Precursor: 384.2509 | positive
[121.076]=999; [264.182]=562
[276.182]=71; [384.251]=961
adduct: [M+H]+
candidate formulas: C18H38ClNO5 (-0.6 ppm), C20H29N7O (+0.7 ppm), C17H30FN7O2 (-2.3 ppm), C17H39ClN3O2P (-8.4 ppm); 36 CHNOPSFCl formulas within 10 ppm
formula: C20H29N7O
precursor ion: C20H30N7O+
fragments: 276.182 C14H22N5O+; 264.182 C13H22N5O+; 121.076 C7H9N2+
smiles: Cc1nc(C(=O)N(C)C)nc(N2CCC(NCc3cnc4n3CCC4)C2)c1C
instrument: Bruker timsTOF Pro 2
collision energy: 20 eV
ccs: 185.2
